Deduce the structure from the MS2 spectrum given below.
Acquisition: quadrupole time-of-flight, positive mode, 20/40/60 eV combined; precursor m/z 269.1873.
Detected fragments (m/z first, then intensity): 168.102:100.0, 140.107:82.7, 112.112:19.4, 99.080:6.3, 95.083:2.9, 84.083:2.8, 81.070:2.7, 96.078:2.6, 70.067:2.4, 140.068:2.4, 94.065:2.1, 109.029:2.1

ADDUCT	[M+H]+
FRAGMENTS	168.102 C9H14NO2+, 140.107 C8H14NO+, 112.112 C7H14N+
FORMULA	C14H24N2O3
RDBE	4
SMILES	O=C(CN1CCCCCCC1=O)NCC1CCCO1
